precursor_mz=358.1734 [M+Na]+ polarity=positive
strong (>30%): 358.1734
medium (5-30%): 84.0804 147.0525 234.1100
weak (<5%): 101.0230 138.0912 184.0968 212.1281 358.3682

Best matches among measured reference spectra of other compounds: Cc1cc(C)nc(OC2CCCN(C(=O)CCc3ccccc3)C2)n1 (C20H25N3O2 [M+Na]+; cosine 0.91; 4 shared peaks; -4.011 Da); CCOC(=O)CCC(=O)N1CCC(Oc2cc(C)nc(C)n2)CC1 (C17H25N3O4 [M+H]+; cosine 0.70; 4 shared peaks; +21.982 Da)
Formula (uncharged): C17H25N3O4
Substructures: ester; amide; piperidine; pyrimidine
Assigned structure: CCOC(=O)CCC(=O)N1CCCC(Oc2nc(C)cc(C)n2)C1
Instrument: Orbitrap ID-X, MSn scans merged into one pseudo-MS2
Energy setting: merged NCE 20/40/45/60
